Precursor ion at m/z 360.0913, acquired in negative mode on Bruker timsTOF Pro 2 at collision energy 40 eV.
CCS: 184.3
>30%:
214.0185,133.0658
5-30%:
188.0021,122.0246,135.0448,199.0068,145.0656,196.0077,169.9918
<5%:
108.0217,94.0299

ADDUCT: [M-H]-
FORMULA: C18H19NO5S
FRAGMENTS: 214.0185 C8H8NO4S-; 188.0021 C6H6NO4S-; 133.0658 C9H9O-
SMILES: O=S(=O)(NCC1CCOc2ccccc21)c1cccc2c1OCCO2
